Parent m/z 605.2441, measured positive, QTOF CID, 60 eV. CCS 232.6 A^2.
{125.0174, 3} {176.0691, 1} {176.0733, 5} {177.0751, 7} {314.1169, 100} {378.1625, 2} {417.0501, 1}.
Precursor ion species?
[2M+Na]+
Give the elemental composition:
C16H18FNO3
Elemental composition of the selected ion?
C32H36F2N2NaO6+
Which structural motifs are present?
amide, alcohol, benzene ring, furan, aryl fluoride
Structure, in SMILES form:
O=C(CC1(O)CCC1)NC(C)c1cc2cc(F)ccc2o1
Common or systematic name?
N-[1-(5-fluoro-1-benzofuran-2-yl)ethyl]-2-(1-hydroxycyclobutyl)acetamide
